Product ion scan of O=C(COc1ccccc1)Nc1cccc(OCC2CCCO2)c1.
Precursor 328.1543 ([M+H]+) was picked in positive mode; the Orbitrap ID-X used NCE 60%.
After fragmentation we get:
43.0177 [76] "C2H3O+"
53.0384 [5] "C4H5+"
55.0540 [12] "C4H7+"
57.0333 [8] "C3H5O+"
57.0697 [62] "C4H9+"
65.0384 [6] "C5H5+"
67.0539 [95] "C5H7+"
79.0539 [48] "C6H7+"
85.0645 [85] "C5H9O+"
94.0649 [9] "C6H8N+"
95.0488 [52] "C6H7O+"
107.0489 [71] "C7H7O+"
108.0567 [6] "C7H8O+"
109.0519 [16] "C6H7NO+"
110.0597 [8] "C6H8NO+"
122.0598 [100] "C7H8NO+"
146.0598 [5] "C9H8NO+"
150.0548 [7] "C8H8NO2+"
160.0754 [4] "C10H10NO+"
